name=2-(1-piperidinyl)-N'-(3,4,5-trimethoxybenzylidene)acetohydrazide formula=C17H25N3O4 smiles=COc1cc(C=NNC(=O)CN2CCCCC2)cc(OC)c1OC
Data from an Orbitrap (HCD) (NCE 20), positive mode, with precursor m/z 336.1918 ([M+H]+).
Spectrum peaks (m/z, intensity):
#m/z (Th)|Int.|label
98.0963|55|C6H12N+
124.0756|7|C7H10NO+
141.1022|16|C7H13N2O+
181.0860|9|
336.1919|100|C17H26N3O4+
